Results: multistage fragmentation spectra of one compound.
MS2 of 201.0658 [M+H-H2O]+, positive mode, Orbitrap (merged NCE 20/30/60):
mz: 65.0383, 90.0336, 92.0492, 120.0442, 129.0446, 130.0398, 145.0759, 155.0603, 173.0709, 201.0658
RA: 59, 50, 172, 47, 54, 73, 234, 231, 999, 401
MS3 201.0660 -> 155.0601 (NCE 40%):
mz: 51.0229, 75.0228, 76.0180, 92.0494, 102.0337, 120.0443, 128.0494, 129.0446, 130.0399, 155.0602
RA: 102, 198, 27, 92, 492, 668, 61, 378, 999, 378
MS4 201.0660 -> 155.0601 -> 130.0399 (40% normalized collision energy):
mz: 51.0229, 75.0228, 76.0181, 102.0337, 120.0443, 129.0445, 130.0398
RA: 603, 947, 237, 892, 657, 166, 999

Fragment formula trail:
C11H9N2O2+ -(CH2O2)-> C10H7N2+
1. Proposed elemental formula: C11H10N2O3
2. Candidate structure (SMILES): O=C(O)CCc1nc2ccccc2[nH]c1=O
